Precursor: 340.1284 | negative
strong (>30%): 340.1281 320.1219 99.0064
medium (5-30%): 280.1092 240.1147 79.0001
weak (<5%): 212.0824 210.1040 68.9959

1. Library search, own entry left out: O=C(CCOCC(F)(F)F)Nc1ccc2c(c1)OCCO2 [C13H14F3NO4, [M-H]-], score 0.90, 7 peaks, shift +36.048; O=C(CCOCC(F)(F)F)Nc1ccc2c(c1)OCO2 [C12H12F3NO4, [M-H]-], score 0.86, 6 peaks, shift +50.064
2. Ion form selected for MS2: [M-H]-
3. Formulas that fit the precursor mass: C11H21F6N3S (-1.1 ppm), C16H18F3N3O2 (+1.7 ppm), C13H22F3N3O2S (-8.2 ppm), C19H15N7 (-9.4 ppm); 56 CHNOPSFCl formulas within 10 ppm
4. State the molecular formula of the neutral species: C16H18F3N3O2
5. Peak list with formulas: 320.1219 C16H16F2N3O2-, 280.1092 C16H14N3O2-, 240.1147 C14H14N3O-, 99.0064 C2H2F3O-, 79.0001 C2HF2O-
6. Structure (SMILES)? Cc1nn(-c2ccccc2)c(C)c1NC(=O)CCOCC(F)(F)F
7. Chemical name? N-(3,5-dimethyl-1-phenyl-1H-pyrazol-4-yl)-3-(2,2,2-trifluoroethoxy)propanamide
8. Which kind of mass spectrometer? Bruker timsTOF Pro 2
9. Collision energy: 20 eV
10. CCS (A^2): 181.6
